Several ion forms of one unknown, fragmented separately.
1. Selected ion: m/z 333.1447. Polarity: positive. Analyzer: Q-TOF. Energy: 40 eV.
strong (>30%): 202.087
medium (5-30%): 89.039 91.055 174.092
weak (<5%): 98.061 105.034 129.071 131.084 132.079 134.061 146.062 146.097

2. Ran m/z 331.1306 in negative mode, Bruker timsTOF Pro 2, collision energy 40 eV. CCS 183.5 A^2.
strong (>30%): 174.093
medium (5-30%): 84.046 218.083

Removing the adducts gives 332.1374 from 333.1447 as [M+H]+; 332.1379 from 331.1306 as [M-H]-.
1. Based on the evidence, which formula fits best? C17H20N2O5
2. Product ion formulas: from the [M+H]+ precursor, 202.087 C12H12NO2+, 174.092 C11H12NO+, 105.034 C7H5O+, 91.055 C7H7+, 89.039 C7H5+
3. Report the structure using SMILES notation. O=C(O)C1COCCN1C(=O)c1ccc(CN2CCCC2=O)cc1
